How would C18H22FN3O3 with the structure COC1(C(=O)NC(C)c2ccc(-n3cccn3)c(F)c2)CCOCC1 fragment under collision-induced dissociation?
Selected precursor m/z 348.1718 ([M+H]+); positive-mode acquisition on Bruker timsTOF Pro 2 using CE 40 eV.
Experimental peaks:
98.060 6 C5H8NO+
115.054 2
142.066 4
148.056 2 C9H7FN+
162.072 6 C10H9FN+
169.077 4
174.059 3 C10H7FN2+
189.083 100 C11H10FN2+
Collision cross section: 186.8
